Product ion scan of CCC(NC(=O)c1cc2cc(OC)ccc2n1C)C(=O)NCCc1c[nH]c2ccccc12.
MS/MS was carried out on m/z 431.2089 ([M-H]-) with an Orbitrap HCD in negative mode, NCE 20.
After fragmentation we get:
[127.050, 73] <C5H7N2O2->
[145.039, 12]
[270.123, 19] <C15H16N3O2->
[431.205, 100] <C25H27N4O3->
